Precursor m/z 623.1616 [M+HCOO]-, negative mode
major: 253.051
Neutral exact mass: 578.1636
Which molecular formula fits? C27H30O14
Annotate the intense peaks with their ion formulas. 253.051 C15H9O4-
Molecular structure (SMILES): O=c1cc(-c2ccccc2)oc2cc(OC3OC(COC4OC(CO)C(O)C(O)C4O)C(O)C(O)C3O)cc(O)c12
So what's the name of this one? Chrysin 7-O-beta-gentiobioside
Instrument: Orbitrap ID-X
Energy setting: 20% (normalized)
